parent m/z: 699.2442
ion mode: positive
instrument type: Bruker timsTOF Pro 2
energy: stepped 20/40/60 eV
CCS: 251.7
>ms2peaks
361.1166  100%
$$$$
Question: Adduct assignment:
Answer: [2M+Na]+
Question: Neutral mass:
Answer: 338.1267
Question: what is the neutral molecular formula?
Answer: C19H18N2O4
Question: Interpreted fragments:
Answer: 361.1166 C19H18N2NaO4+
Question: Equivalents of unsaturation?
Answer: 12
